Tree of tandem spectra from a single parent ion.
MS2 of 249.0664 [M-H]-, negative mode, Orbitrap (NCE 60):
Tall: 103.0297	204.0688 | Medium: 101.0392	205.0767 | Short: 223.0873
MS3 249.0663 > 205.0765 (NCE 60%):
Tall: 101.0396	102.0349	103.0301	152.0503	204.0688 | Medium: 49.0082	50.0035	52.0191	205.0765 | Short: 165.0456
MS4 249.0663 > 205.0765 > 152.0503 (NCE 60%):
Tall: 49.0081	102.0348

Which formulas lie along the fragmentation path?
C15H9N2O2- -(CO2)-> C14H9N2- -(C3H3N)-> C11H6N-
1. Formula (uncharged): C15H10N2O2
2. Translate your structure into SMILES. O=C(O)c1cc(-c2cccnc2)nc2ccccc12
